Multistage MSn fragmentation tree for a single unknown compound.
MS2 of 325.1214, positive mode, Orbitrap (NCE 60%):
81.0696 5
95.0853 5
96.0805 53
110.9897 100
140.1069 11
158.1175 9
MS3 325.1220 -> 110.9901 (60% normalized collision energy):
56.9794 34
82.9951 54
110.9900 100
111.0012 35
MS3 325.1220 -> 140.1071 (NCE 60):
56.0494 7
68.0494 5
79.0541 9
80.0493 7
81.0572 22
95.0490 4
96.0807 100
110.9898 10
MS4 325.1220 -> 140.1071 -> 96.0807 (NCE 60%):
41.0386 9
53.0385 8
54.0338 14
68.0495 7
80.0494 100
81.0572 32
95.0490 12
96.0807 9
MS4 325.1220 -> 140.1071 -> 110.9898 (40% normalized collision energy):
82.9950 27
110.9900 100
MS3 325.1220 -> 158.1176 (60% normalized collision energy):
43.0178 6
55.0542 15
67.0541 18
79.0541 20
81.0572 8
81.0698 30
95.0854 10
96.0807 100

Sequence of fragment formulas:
C15H21N2O4S+ -(C10H18N2O3)-> C5H3OS+
C15H21N2O4S+ -(C7H7NO3S)-> C8H14NO+ -(C2H4O)-> C6H10N+
C15H21N2O4S+ -(C7H5NO2S)-> C8H16NO2+
How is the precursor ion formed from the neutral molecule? [M+H]+
Determine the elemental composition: C15H20N2O4S
2D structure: O=C(O)CCC1CCCN(C(=O)CNC(=O)c2cccs2)C1
